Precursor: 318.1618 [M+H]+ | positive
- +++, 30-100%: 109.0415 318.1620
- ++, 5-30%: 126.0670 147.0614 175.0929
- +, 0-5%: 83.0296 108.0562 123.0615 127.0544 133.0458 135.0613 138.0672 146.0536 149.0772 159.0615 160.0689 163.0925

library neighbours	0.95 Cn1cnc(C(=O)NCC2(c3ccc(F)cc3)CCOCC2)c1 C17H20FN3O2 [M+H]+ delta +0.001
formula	C17H20FN3O2
smiles	Cc1cc(C(=O)NCC2(c3ccc(F)cc3)CCOCC2)[nH]n1
instrument	Bruker timsTOF Pro 2
collision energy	20/40/60 eV combined
ccs	174.7
